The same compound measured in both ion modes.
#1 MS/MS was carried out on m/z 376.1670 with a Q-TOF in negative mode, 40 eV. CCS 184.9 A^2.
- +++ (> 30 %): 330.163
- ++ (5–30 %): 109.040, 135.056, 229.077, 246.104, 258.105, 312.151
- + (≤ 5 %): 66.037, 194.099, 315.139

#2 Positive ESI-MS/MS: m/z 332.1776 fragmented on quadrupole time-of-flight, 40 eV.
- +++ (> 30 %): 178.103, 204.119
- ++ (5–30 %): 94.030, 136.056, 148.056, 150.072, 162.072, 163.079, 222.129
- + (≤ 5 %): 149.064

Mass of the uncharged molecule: 331.1688 from 376.1670 as [M+HCOO]-, 331.1703 from 332.1776 as [M+H]+.
- Formula: C18H22FN3O2
- Exercise: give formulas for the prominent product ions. from the [M+H]+ precursor, 222.129 C13H17FNO+, 204.119 C13H15FN+, 178.103 C11H13FN+, 163.079 C10H10FN+, 150.072 C9H9FN+
- Any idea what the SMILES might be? CC(NC(=O)c1ccc[nH]1)c1cc(F)ccc1N1CCC(O)CC1
- Name: N-{1-[5-fluoro-2-(4-hydroxypiperidin-1-yl)phenyl]ethyl}-1H-pyrrole-2-carboxamide
